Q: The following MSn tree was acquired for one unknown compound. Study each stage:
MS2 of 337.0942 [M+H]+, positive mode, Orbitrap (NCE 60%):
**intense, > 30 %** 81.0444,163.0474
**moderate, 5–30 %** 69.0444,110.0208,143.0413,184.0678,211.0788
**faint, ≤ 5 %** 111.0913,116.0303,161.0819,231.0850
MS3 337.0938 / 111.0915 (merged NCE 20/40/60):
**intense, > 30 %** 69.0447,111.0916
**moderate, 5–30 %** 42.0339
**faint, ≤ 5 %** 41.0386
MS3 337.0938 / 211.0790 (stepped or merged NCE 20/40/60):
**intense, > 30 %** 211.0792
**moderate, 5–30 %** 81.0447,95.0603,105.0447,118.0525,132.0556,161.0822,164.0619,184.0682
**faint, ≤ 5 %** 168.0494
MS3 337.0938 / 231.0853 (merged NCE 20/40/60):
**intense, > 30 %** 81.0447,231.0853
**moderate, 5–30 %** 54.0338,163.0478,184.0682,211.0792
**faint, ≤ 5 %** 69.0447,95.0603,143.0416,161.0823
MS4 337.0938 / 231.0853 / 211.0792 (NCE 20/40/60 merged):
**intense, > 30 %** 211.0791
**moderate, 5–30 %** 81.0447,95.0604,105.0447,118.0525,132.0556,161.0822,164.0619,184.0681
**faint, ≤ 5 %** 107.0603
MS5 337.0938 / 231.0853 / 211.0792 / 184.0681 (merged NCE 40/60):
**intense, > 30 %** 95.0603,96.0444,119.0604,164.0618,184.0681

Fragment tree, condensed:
C12H16F3N4O2S+, minus C6H5F3N2O2S gives C6H11N2+
Formula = C12H15F3N4O2S
Smiles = CC(C)n1ccnc1S(=O)(=O)Cc1cc(C(F)(F)F)nn1C
Name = 1-methyl-5-({[1-(propan-2-yl)-1H-imidazol-2-yl]sulfonyl}methyl)-3-(trifluoromethyl)-1H-pyrazole
